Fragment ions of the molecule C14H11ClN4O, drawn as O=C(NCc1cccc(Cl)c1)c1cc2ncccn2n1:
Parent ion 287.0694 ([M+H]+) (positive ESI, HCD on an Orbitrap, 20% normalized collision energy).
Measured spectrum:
125.0153 (100, C7H6Cl+), 164.0456 (7), 270.0432 (9, C14H9ClN3O+), 287.0699 (5, C14H12ClN4O+)
